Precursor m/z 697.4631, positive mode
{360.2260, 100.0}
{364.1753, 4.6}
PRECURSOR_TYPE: [2M+Na]+. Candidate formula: C18H31N3O3. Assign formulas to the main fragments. 360.2260 C18H31N3NaO3+. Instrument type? Bruker timsTOF Pro 2. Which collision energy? 20/40/60 eV combined. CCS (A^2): 264.9.
